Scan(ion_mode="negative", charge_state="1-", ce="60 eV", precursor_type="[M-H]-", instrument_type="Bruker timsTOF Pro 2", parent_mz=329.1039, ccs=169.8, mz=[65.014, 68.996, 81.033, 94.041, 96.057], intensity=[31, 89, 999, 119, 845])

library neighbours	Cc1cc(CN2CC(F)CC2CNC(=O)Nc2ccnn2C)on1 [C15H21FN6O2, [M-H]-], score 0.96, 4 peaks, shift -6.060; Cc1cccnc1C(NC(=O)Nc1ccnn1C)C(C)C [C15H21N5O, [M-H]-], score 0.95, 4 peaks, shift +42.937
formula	C14H14F4N4O
fragments	96.057 C4H6N3-; 94.041 C4H4N3-; 68.996 CF3-; 65.014 C3HN2-
smiles	Cn1nccc1NC(=O)NC(C)(c1ccc(F)cc1)C(F)(F)F
name	3-(1-methyl-1H-pyrazol-5-yl)-1-[1,1,1-trifluoro-2-(4-fluorophenyl)propan-2-yl]urea
